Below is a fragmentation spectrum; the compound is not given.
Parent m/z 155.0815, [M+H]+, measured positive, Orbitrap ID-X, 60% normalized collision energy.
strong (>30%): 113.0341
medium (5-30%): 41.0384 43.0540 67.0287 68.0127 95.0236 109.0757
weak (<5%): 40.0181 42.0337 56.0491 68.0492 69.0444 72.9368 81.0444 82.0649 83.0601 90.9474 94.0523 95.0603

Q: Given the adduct [M+H]+, what is the neutral mass? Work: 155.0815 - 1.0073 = 154.0742 Da.
Single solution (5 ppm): C7H10N2O2, 0.0 ppm, RDBE 4.
Fragment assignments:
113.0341 C4H5N2O2+, loss of propene (C3H6)
109.0757 C6H9N2+, loss of formic acid (or H2O + CO) (CH2O2)
95.0236 C4H3N2O+, loss of C3H8O
67.0287 C3H3N2+, loss of C4H8O2
41.0384 C3H5+, loss of C4H6N2O2
Bond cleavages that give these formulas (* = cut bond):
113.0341 *n1cnc(C(=O)O)c1
109.0757 *c1cn(C(C)C)cn1
95.0236 *C(=O)c1cn(*)cn1
67.0287 *c1cn(*)cn1
Spectrum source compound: n1cn(C(C)C)cc1C(=O)O, C7H10N2O2.
